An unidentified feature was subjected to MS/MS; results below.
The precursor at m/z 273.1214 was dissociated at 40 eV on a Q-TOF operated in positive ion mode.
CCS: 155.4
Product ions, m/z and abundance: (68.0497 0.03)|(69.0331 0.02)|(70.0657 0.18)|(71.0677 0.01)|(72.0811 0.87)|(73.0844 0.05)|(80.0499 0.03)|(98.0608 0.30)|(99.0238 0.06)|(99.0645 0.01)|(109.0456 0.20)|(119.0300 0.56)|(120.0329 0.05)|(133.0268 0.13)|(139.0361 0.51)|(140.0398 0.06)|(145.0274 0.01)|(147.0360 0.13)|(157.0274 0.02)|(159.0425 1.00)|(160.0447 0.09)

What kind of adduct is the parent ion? [M+H]+. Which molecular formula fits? C13H15F3N2O. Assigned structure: C(C=C)N(C)C(=O)NCCc1cc(F)c(F)c(F)c1.
